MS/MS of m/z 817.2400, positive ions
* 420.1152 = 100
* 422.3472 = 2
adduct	[2M+Na]+
formula	C18H18F3N3O4
rdbe	10
instrument	Bruker timsTOF Pro 2
collision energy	20 eV
ccs	275.2
